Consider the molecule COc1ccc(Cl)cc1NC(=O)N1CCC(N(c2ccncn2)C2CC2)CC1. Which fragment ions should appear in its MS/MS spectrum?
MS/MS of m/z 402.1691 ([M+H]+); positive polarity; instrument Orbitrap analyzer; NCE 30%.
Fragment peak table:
ABUNDANT, >30%:
245.140 [C13H17N4O+]
LESS ABUNDANT, 5-30%:
84.080 [C5H10N+]	110.060 [C6H8NO+]	136.087 [C7H10N3+]	402.170 [C20H25ClN5O2+]
LOW ABUNDANCE, <5%:
219.160 [C12H19N4+]	225.042 [C10H10ClN2O2+]	266.174
